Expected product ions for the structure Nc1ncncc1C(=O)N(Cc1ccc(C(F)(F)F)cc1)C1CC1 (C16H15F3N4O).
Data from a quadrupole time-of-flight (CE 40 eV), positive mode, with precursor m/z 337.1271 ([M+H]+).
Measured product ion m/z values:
MZ = np.array([159.0426, 122.0358, 95.0251, 163.0620, 216.1007, 280.0704, 95.0488, 150.0669, 183.0800, 124.0515, 149.0465, 123.0799, 109.0460, 337.1282, 177.0778, 195.0864])
i = np.array([100, 53, 19, 17, 15, 13, 11, 6, 6, 5, 4, 4, 4, 3, 3, 3])
Collision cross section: 179.4
